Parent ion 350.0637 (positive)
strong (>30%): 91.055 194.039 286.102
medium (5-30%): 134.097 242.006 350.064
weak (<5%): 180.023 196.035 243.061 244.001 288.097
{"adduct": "[M+H]+", "formula": "C15H15N3O3S2", "fragments": "242.006 C8H8N3O2S2+, 194.039 C8H8N3OS+, 91.055 C7H7+", "diagnostic_ions": "91.055 = benzyl/tropylium", "smiles": "CN(Cc1nc2ccsc2c(=O)[nH]1)S(=O)(=O)Cc1ccccc1", "instrument": "Bruker timsTOF Pro 2", "collision_energy": "20 eV", "ccs": "176.2"}
